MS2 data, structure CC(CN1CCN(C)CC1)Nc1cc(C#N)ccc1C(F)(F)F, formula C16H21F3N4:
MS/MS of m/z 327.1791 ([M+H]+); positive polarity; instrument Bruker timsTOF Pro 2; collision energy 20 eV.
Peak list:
[97.076, 9 "C5H9N2+" | 98.097, 5 "C6H12N+" | 101.108, 5 "C5H13N2+" | 139.124, 3 "C8H15N2+" | 141.139, 90 "C8H17N2+" | 193.076, 11 | 227.080, 8 "C11H10F3N2+" | 267.161, 10 "C16H19N4+" | 287.167, 5 "C16H20FN4+" | 307.173, 30 "C16H21F2N4+" | 327.180, 100 "C16H22F3N4+"]
